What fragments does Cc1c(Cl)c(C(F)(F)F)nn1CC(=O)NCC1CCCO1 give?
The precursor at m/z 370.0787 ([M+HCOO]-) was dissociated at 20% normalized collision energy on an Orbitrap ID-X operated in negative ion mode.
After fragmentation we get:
STRONG (>30%): [324.0723 44.9977]
MEDIUM (5-30%): [197.0090]
